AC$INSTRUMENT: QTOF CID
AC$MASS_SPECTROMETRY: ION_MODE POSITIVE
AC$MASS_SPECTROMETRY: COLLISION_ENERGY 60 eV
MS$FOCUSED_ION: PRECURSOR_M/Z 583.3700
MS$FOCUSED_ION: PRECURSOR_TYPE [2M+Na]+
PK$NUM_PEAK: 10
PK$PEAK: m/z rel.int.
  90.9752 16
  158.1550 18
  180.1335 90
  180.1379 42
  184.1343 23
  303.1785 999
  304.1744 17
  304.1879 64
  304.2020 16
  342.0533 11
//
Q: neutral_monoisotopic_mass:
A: 280.1899
Q: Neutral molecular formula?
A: C14H24N4O2
Q: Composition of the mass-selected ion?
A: C28H48N8NaO4+
Q: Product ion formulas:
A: 303.1785 C14H24N4NaO2+
Q: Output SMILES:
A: C1CCCOC1CN(CCC)C(=O)Nc1cnn(C)c1
